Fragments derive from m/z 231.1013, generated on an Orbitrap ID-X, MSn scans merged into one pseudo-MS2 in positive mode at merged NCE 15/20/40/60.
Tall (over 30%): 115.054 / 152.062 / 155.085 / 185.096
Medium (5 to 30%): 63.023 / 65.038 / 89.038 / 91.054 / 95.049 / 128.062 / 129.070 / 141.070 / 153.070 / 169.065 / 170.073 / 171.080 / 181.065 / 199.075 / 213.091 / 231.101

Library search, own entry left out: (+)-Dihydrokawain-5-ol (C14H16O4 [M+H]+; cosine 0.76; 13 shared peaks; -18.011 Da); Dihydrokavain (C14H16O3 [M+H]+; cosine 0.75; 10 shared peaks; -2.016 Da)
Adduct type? [M+H]+
Which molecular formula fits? C14H14O3
Identify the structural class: Phenylpropanoids and polyketides / Kavalactones
State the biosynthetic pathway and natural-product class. Shikimates and Phenylpropanoids; Styrylpyrones
Chemical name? Kawain
Resolved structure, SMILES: COC1=CC(=O)OC(C=Cc2ccccc2)C1
